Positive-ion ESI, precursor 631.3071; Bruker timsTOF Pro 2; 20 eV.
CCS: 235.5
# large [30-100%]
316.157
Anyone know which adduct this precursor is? [2M+H]+
Deduce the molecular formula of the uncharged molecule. C16H18FN5O
